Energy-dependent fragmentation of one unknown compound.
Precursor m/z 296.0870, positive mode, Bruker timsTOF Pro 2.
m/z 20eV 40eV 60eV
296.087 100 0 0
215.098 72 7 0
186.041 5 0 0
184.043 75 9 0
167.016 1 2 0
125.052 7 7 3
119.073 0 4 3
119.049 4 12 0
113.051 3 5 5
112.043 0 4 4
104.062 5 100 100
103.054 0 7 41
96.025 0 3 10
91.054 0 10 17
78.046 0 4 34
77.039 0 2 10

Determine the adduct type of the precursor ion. [M+H]+
Fragment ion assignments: 215.098 C13H12FN2+; 184.043 C8H10NO2S+; 103.054 C8H7+; 91.054 C7H7+
What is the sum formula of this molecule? C13H14FN3O2S
Translate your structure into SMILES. NS(=O)(=O)Cc1ccc(CNc2ncccc2F)cc1
